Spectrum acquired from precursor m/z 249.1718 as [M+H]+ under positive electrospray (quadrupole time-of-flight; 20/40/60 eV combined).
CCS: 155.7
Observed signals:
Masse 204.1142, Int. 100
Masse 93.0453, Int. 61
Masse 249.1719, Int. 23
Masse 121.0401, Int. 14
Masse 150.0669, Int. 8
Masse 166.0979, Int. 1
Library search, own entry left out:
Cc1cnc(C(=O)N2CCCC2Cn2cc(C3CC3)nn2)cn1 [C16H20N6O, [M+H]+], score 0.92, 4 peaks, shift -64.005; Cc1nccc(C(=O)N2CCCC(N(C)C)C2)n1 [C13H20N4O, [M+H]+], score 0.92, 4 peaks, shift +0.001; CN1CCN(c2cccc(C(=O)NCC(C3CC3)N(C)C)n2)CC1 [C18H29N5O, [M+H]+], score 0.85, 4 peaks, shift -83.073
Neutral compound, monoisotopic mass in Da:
248.1637
Possible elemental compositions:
C10H21FN4O2 (-1.3 ppm), C13H20N4O (+3.3 ppm), C11H25N2O2P (-3.4 ppm), C12H25ClN2O (-4.1 ppm), C13H28S2 (+5.2 ppm); 6 CHNOPSFCl formulas within 10 ppm
Formula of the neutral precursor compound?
C13H20N4O
Elemental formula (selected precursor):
C13H21N4O+
Q: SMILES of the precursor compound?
CN(C)C1CCCN(C(=O)c2cccc(N)n2)C1
